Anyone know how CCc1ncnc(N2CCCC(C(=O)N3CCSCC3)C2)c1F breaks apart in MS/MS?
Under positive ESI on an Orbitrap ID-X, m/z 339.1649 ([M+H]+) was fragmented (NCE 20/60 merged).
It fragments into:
67.054 (56), 88.021 (23), 94.065 (39), 116.053 (102), 143.062 (144), 154.077 (97), 180.093 (119), 208.125 (147), 218.109 (40), 236.120 (79), 339.165 (999)
